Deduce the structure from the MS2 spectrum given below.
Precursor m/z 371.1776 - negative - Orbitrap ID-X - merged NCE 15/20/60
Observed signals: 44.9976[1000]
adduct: [M+HCOO]-
precursor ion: C21H24FN2O3-
formula: C20H23FN2O
groups: urea, benzene ring, aryl fluoride
smiles: O=C(NCCCc1ccccc1)NCC1(c2ccc(F)cc2)CC1
